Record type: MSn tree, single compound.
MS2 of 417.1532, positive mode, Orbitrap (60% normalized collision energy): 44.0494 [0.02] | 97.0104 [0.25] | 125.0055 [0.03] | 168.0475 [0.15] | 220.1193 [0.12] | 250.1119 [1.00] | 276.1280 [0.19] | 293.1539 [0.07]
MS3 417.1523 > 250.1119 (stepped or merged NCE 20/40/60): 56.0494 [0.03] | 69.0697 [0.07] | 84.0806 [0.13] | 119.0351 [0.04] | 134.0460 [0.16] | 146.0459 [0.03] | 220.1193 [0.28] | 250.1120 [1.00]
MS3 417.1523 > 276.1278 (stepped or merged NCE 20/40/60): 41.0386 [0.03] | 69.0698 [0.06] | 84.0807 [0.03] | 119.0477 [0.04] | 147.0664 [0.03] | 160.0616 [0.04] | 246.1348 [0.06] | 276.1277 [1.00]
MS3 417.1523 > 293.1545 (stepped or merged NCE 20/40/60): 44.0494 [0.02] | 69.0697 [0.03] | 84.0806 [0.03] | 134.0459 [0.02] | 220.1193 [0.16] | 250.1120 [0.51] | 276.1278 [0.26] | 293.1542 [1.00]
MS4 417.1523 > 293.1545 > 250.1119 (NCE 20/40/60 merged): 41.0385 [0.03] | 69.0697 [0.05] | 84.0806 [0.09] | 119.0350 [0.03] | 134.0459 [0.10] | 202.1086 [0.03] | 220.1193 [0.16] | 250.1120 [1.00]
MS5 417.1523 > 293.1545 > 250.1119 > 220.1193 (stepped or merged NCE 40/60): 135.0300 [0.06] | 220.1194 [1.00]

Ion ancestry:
C19H25N6OS2+ -(C8H9NOS)-> C11H16N5S+
C19H25N6OS2+ -(C6H7NOS)-> C13H18N5S+
C19H25N6OS2+ -(C6H4OS)-> C13H21N6S+ -(C2H5N)-> C11H16N5S+
Q: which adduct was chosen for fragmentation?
[M+H]+
Which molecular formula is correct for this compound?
C19H24N6OS2
Connectivity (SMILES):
CSc1nc(N2CCCCC2)c2cnn(CCNC(=O)Cc3cccs3)c2n1
